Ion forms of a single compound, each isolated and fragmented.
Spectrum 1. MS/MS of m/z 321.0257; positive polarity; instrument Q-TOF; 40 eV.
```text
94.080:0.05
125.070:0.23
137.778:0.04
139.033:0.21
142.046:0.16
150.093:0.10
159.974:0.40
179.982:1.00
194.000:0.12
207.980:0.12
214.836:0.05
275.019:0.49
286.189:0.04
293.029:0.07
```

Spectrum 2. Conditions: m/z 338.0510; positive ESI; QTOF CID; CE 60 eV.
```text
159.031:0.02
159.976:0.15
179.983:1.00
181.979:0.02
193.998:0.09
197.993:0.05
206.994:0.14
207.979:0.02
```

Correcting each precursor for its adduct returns 337.0450 from 321.0257 as [M+H-NH3]+; 337.0437 from 338.0510 as [M+H]+.
formula	C12H11ClF3N3O3
fragments	from the [M+H]+ precursor, 206.994 C7H3ClF3N2+; 179.983 C6H2ClF3N+; 159.976 C6HClF2N+
name	N-(3-carbamoyloxolan-3-yl)-3-chloro-5-(trifluoromethyl)pyridine-2-carboxamide
smiles	NC(=O)C1(NC(=O)c2ncc(C(F)(F)F)cc2Cl)CCOC1
